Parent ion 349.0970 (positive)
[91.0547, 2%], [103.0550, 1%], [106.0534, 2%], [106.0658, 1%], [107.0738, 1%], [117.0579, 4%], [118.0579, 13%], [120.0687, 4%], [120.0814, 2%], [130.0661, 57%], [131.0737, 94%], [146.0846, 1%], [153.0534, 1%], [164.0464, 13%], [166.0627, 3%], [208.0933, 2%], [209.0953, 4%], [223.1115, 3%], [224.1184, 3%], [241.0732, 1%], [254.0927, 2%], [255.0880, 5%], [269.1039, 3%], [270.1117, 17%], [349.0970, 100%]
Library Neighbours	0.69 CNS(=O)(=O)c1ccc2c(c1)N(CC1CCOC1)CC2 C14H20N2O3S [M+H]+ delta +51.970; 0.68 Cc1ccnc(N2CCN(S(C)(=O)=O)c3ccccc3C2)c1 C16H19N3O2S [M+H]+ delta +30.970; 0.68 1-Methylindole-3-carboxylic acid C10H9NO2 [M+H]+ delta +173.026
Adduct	[M+H]+
Candidate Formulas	C15H16N4O4S (+1.4 ppm), C10H14ClF5N6 (+2.5 ppm), C16H17N2O5P (+6.4 ppm), C14H21Cl2F3O2 (+7.6 ppm); 107 CHNOPSFCl formulas within 10 ppm
Formula	C15H16N4O4S
Fragments	270.1117 C14H14N4O2+, 255.0880 C13H11N4O2+, 164.0464 C7H6N3O2+, 131.0737 C9H9N+, 130.0661 C9H8N+
Smiles	CS(=O)(=O)N1CCN(c2ccc([N+](=O)[O-])cn2)Cc2ccccc21
Instrument	Bruker timsTOF Pro 2
Collision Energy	20/40/60 eV combined
Ccs	172.0
